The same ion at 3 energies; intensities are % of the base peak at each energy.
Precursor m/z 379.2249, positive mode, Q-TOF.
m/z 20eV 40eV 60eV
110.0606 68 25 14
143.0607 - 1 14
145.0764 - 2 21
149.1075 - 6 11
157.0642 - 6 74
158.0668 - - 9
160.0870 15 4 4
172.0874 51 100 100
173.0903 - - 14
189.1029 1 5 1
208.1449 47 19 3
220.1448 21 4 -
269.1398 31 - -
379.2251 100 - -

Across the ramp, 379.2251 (C21H27N6O+) is the base peak at the low end and 172.0874 (C10H10N3+) at the high end.
Adduct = [M+H]+
Fragments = 269.1398 C15H17N4O+, 220.1448 C12H18N3O+, 208.1449 C11H18N3O+, 172.0874 C10H10N3+, 160.0870 C9H10N3+, 149.1075 C9H13N2+, 145.0764 C9H9N2+, 143.0607 C9H7N2+
Formula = C21H26N6O
Smiles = Cc1nn(C)c(C)c1C1C(CNc2ncnc3c(C)cccc23)CC(=O)N1C
